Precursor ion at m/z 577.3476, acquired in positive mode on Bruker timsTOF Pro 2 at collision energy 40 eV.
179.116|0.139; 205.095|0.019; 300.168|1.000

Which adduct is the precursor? [2M+Na]+. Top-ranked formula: C15H23N3O2. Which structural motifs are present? amide. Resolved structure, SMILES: Cc1cc(C)c(C(=O)NC2(CC(N)=O)CCCCC2)[nH]1.
